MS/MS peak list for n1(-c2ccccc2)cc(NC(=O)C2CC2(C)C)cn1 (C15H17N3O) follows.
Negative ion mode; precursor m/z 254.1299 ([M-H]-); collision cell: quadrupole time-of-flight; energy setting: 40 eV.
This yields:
93.035:31[C6H5O-] 116.050:18 117.045:12 131.060:100 141.045:16[C9H5N2-] 142.065:16 144.043:23 177.089:20[C9H11N3O-]
